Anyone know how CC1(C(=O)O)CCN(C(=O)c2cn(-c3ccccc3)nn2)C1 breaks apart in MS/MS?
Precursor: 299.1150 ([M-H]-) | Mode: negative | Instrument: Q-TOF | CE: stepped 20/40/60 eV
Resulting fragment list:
strong (>30%): 128.0714 [C6H10NO2-] 227.1189
medium (5-30%): 299.1146 [C15H15N4O3-] 159.0561 116.0502 271.1088 144.0451
weak (<5%): 126.0555 [C6H8NO2-] 92.0500 [C6H6N-] 117.0457 152.0711
